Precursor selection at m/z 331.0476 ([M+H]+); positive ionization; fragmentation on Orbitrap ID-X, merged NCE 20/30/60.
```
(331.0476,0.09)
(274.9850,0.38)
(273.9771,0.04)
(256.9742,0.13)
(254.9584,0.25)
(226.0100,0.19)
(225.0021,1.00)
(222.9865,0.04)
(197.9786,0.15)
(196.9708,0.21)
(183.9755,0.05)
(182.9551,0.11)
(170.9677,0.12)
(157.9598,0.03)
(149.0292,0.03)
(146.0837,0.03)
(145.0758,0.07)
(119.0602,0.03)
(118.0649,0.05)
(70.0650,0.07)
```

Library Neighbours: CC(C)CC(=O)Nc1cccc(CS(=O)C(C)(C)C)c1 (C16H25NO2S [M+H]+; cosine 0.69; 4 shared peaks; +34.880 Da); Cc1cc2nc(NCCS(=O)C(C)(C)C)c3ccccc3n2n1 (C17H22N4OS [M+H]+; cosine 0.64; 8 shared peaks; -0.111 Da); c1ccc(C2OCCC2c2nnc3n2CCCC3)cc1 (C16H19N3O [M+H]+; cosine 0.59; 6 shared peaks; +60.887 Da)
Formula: C13H19BrN2OS
Fragments: 274.9850 C9H12BrN2OS+, 256.9742 C9H10BrN2S+, 254.9584 C9H8BrN2S+, 226.0100 C9H11BrN2+, 225.0021 C9H10BrN2+, 197.9786 C7H7BrN2+, 196.9708 C7H6BrN2+, 170.9677 C6H6BrN+
Neutral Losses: C4H8 (butene) to 274.9850
Smiles: CC(C)(C)[S+]([O-])N1CCCC1c1cncc(Br)c1
